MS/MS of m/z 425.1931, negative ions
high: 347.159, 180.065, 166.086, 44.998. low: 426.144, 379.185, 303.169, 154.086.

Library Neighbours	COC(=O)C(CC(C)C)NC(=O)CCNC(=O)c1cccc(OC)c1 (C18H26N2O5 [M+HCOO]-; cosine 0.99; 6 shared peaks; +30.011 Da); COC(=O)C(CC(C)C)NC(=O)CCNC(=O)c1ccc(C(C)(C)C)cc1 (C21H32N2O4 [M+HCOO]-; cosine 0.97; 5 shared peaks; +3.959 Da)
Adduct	[M+HCOO]-
Neutral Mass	380.1947
Formula	C19H28N2O6
Smiles	COC(=O)C(CC(C)C)NC(=O)CCNC(=O)c1ccc(OC)c(OC)c1
Instrument	Orbitrap ID-X
Collision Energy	NCE 20
